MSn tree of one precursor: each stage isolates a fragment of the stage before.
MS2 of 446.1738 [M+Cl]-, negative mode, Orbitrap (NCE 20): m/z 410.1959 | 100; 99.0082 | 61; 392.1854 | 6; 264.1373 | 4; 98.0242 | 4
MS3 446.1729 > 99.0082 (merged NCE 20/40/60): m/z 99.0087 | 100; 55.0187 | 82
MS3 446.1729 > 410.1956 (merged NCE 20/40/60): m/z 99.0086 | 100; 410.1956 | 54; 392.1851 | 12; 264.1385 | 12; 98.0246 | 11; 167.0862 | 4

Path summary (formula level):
C24H29ClNO5- -(C20H26ClNO2)-> C4H3O3-
C24H29ClNO5- -(ClH)-> C24H28NO5-
1. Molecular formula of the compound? C24H29NO5
2. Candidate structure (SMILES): c1(-c2ccc(CC(CC(C)C(=O)OCC)NC(=O)CCC(=O)O)cc2)ccccc1
3. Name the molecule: Sacubitril
